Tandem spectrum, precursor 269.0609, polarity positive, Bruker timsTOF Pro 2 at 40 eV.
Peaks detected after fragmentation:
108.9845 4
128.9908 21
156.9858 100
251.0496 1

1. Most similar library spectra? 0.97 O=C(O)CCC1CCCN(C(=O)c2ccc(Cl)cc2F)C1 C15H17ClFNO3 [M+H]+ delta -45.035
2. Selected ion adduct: [M+H]+
3. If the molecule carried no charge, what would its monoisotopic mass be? 268.0527
4. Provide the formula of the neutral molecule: C11H10ClFN4O
5. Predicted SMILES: Cc1nc(NC(=O)c2c(F)cccc2Cl)n(C)n1
